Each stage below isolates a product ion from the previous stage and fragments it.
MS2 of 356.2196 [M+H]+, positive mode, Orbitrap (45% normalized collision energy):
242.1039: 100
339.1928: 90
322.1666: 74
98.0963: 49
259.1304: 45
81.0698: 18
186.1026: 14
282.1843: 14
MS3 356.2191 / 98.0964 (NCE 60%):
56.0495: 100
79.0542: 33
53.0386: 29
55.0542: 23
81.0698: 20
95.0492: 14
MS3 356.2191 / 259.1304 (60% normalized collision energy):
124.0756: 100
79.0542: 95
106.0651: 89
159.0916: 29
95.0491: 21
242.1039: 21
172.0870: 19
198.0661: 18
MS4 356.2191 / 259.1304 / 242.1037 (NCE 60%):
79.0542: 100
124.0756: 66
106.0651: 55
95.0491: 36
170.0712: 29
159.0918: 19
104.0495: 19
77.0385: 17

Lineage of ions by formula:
C18H26N7O+, minus C12H14N6O gives C6H12N+
C18H26N7O+, minus C6H11N gives C12H15N6O+, minus H3N gives C12H12N5O+
{"formula": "C18H25N7O", "smiles": "Cc1ccc(Nc2cc(NC3CCCCC3N)nnc2C(N)=O)nc1C"}
